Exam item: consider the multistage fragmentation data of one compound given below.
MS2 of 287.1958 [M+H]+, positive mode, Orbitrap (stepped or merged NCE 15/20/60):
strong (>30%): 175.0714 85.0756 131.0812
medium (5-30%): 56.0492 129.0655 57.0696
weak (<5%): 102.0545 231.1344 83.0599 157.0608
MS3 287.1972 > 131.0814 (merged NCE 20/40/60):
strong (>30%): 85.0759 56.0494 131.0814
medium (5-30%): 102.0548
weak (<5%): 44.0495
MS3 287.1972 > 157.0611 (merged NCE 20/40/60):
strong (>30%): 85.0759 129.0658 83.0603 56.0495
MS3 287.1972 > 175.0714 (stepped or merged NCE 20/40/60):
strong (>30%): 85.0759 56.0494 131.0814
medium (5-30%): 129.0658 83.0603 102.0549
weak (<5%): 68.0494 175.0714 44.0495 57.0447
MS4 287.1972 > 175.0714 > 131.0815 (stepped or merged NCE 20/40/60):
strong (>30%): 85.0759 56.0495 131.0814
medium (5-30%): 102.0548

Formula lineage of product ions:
C14H27N2O4+ -(C9H16O2)-> C5H11N2O2+
C14H27N2O4+ -(C8H18O)-> C6H9N2O3+
C14H27N2O4+ -(C8H16)-> C6H11N2O4+ -(CO2)-> C5H11N2O2+
Neutral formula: C14H26N2O4
Molecular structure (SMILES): CC(C)(C)OC(=O)C1CN(C(=O)OC(C)(C)C)CCN1
